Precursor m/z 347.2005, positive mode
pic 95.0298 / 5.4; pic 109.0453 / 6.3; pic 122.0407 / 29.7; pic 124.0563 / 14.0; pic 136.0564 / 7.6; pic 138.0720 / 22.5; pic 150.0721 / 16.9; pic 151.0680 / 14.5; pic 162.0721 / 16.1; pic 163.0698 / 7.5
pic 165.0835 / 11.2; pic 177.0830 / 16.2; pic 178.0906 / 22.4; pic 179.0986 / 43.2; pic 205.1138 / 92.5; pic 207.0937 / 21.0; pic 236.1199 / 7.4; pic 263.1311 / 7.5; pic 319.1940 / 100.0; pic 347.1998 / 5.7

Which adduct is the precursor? [M+H]+
Neutral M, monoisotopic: 346.1917
Candidate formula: C17H23FN6O
Main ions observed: 205.1138 C12H14FN2+, 179.0986 C10H12FN2+, 178.0906 C10H11FN2+, 138.0720 C8H9FN+, 122.0407 C7H5FN+
Give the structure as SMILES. CC(C)(C)c1nnnn1CC(=O)N1CCN(c2ccccc2F)CC1
MS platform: Bruker timsTOF Pro 2
Which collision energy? 20/40/60 eV combined
Collision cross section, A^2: 180.8
